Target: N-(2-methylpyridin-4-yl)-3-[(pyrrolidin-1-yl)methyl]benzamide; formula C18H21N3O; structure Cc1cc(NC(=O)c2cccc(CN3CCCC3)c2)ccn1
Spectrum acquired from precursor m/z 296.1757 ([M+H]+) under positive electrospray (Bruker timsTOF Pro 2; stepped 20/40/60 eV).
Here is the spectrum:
Low (0-5%): 133.040 [C7H5N2O+], 184.076 [C12H10NO+]. Mid (5-30%): 110.061, 135.056 [C7H7N2O+], 225.103 [C14H13N2O+]. High (30-100%): 91.055 [C7H7+], 119.050 [C8H7O+], 296.176 [C18H22N3O+].
Ion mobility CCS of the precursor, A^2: 181.6
